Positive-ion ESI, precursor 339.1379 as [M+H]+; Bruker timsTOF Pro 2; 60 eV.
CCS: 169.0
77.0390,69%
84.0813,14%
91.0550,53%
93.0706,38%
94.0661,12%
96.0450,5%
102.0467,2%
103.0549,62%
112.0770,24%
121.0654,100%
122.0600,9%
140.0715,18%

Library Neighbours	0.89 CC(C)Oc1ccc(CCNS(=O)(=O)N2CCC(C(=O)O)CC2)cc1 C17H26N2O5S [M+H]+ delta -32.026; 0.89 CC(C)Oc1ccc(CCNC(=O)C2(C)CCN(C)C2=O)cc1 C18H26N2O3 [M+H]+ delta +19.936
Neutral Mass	338.1300
Formula	C16H22N2O4S
Diagnostic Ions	91.0550 = benzyl/tropylium; 84.0813 = tetrahydropyridinium (piperidine type); 77.0390 = phenyl
Groups	amide, lactam, sulfone, benzene ring
Smiles	CC(NC(=O)C1CCN(C)C(=O)C1)c1ccc(S(C)(=O)=O)cc1
